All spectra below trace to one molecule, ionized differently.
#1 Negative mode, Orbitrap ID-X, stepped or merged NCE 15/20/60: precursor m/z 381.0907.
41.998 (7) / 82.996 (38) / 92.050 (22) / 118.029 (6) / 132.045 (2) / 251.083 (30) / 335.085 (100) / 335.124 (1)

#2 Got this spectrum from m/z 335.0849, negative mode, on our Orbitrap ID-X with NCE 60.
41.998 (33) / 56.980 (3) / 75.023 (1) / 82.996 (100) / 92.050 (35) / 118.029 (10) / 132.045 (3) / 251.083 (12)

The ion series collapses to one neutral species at 336.0925 from 381.0907 as [M+HCOO]-; 336.0922 from 335.0849 as [M-H]-.
1. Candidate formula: C19H16N2O2S
2. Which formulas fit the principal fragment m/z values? from the [M-H]- precursor, 251.083 C15H11N2O2-; 118.029 C7H4NO-; 92.050 C6H6N-; 82.996 C4H3S-; 41.998 CNO-
3. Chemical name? N-[3-(3-toluidinocarbonyl)phenyl]-2-thiophenecarboxamide
4. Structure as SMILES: Cc1cccc(NC(=O)c2cccc(NC(=O)c3cccs3)c2)c1
